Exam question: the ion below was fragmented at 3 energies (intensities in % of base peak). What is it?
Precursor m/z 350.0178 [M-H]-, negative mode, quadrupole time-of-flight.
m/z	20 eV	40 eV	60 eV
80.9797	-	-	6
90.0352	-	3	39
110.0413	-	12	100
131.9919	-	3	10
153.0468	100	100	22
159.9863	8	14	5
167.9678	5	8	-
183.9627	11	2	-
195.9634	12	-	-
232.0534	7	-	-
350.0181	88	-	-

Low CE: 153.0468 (C7H6FN2O-) most intense. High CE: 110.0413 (C6H5FN-) most intense.
Q: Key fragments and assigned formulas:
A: 195.9634 C8H3ClNOS-, 183.9627 C7H3ClNOS-, 159.9863 C8H2NOS-, 153.0468 C7H6FN2O-, 110.0413 C6H5FN-, 90.0352 C6H4N-
Q: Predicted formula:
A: C15H11ClFN3O2S
Q: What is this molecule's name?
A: 5-({[5-(5-chlorothiophen-2-yl)-1,2-oxazol-4-yl]methyl}amino)-2-fluorobenzamide
Q: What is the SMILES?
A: o1ncc(CNc2ccc(F)c(C(N)=O)c2)c1-c1ccc(Cl)s1
